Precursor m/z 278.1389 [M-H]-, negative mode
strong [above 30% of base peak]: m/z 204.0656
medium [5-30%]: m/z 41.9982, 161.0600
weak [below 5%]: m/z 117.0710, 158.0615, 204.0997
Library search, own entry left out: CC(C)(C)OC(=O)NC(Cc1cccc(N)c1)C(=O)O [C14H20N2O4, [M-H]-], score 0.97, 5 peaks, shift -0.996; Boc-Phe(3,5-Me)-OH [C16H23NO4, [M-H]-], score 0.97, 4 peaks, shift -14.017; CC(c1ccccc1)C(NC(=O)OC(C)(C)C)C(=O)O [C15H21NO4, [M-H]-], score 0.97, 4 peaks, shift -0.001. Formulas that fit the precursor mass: C10H22ClN5O2 (-0.1 ppm), C13H23F2NOS (-2.4 ppm), C15H21NO4 (-3.2 ppm); 6 CHNOPSFCl formulas within 5 ppm. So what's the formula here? C15H21NO4. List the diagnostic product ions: 41.9982 = cyanate. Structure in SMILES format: Cc1ccc(CC(NC(=O)OC(C)(C)C)C(=O)O)cc1. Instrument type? Orbitrap ID-X. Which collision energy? stepped or merged NCE 15/20/60.
